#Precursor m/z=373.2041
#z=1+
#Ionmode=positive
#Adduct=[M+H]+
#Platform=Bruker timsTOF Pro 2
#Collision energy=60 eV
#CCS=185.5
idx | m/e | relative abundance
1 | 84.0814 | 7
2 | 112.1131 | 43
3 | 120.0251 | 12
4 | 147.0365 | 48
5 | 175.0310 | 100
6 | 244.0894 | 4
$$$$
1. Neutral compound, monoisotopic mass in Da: 372.1962
2. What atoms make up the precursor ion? C20H26FN4O2+
3. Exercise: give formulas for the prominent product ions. 244.0894 C13H11FN3O+; 175.0310 C9H4FN2O+; 147.0365 C8H4FN2+; 112.1131 C7H14N+; 84.0814 C5H10N+
4. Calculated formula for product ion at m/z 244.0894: C13H11FN3O+
5. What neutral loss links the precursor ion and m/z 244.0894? C7H15NO
6. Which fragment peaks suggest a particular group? 84.0814 = tetrahydropyridinium (piperidine type)
7. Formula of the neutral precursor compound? C20H25FN4O2
8. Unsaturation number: 10
9. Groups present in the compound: amide; tertiary amine; benzene ring; piperidine; pyrrolidine; aryl fluoride
10. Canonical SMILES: O=C(c1cc2nccnc2cc1F)N1CCC(OCCN2CCCCC2)C1
